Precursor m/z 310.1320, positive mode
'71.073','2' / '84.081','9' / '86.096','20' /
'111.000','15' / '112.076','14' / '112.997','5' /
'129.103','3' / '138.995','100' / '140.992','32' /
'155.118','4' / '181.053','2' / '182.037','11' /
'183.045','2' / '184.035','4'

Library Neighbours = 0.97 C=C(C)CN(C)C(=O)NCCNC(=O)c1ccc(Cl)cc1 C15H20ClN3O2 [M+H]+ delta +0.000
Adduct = [M+NH4]+
Neutral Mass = 292.0979
Candidate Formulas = C15H17ClN2O2 (+1.1 ppm), C12H21Cl2F3 (+3.2 ppm), C8H14ClFN8O (+6.4 ppm), C8H11F3N8O (-9.0 ppm); 42 CHNOPSFCl formulas within 10 ppm
Formula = C15H17ClN2O2
Smiles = CCOc1cc(Cl)ccc1NC(=O)C1(C#N)CCCC1
Instrument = Bruker timsTOF Pro 2
Collision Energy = 40 eV
Ccs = 176.6
